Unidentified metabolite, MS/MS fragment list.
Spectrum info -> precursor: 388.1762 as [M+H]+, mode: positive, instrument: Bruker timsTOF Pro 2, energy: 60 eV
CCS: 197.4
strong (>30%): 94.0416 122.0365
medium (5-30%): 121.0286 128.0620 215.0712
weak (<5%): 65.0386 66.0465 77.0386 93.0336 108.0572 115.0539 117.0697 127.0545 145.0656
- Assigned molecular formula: C21H25NO6
- Elucidated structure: Cc1oc(C(=O)N(CCC(=O)O)C2CCOCC2)cc1COc1ccccc1
